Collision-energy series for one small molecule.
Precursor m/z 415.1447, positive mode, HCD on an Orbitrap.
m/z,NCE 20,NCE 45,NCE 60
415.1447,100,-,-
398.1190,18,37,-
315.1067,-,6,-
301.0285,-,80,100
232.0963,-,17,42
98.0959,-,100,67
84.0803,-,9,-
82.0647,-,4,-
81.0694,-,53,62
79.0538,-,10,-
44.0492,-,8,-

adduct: [M+H]+
fragments: 398.1190 C17H18F6NO3+, 232.0963 C13H14NO3+, 98.0959 C6H12N+, 81.0694 C6H9+
formula: C17H20F6N2O3
class: Benzoic acids and derivatives
smiles: O=C(NCC1CCCCN1)c1cc(OCC(F)(F)F)ccc1OCC(F)(F)F
name: flecainide
